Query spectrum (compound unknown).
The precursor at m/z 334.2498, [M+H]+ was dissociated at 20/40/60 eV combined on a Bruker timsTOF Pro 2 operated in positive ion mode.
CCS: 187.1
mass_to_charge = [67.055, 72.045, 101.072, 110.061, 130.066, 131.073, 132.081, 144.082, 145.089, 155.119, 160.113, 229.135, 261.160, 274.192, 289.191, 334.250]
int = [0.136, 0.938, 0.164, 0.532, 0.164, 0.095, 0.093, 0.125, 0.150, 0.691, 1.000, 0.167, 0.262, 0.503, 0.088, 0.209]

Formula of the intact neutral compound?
C19H31N3O2
Q: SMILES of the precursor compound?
Cc1c(COC(C)C)cccc1NC1CCN(C(=O)N(C)C)CC1
